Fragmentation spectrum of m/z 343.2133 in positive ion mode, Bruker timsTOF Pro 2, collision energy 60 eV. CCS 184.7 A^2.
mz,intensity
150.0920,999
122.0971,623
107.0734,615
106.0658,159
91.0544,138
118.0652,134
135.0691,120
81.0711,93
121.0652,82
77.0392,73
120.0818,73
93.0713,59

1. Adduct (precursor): [M+H]+
2. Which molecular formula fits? C19H26N4O2
3. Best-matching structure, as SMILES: COc1cc(C)c(CN2CC3CCCC3(c3nnc(C)o3)C2)c(C)n1
